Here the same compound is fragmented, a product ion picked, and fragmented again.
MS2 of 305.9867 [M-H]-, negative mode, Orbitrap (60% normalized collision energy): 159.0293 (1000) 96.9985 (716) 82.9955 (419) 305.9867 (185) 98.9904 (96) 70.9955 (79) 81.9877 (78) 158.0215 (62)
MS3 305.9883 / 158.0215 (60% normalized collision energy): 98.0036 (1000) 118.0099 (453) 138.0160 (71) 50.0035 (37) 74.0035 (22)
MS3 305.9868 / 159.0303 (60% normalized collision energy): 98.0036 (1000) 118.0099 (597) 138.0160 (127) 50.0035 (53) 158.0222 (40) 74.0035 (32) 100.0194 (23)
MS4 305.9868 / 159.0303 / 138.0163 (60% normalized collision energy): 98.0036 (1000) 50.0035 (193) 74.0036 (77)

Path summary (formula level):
C11H7F3NO2S2-, minus C4H4O2S2 gives C7H3F3N-
C11H7F3NO2S2-, minus C4H3O2S2 gives C7H4F3N-, minus FH2 gives C7H2F2N-
{"formula": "C11H8F3NO2S2", "smiles": "O=S(=O)(Nc1cccc(C(F)(F)F)c1)c1cccs1"}
